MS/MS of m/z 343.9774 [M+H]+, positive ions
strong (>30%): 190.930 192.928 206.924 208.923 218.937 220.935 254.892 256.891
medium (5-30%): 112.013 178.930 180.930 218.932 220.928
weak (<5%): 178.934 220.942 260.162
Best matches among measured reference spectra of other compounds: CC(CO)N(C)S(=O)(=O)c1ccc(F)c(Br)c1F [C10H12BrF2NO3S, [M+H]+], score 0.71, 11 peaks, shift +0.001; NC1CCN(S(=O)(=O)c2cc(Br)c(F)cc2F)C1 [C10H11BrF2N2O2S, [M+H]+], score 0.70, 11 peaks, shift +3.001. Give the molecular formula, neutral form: C10H12BrF2NO3S. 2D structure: CCC(CO)NS(=O)(=O)c1ccc(F)c(Br)c1F. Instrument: Bruker timsTOF Pro 2. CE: 40 eV. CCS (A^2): 158.7.
